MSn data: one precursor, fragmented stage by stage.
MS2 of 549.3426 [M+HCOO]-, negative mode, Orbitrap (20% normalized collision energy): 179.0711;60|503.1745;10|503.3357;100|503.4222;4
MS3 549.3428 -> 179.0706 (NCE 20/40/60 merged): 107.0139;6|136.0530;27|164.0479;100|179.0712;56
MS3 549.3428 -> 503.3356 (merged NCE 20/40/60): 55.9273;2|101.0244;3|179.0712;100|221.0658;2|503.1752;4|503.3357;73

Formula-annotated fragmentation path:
C31H49O8- -(CH2O2)-> C30H47O6-
1. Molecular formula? C30H48O6
2. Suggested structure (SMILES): CC1CCC2(C(=O)O)CCC3(C)C(=CCC4C5(C)CC(O)C(O)C(C)(CO)C5CCC43C)C2C1(C)O
3. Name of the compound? Myrianthic acid
